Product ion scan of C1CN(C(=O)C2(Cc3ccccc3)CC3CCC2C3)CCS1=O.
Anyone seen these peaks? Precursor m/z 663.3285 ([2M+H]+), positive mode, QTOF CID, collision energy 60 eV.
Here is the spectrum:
m/z: 81.070; 105.070; 117.070; 117.073; 129.070; 143.085; 157.100; 185.132
int: 16; 4; 3; 3; 3; 10; 2; 100
CCS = 260.0
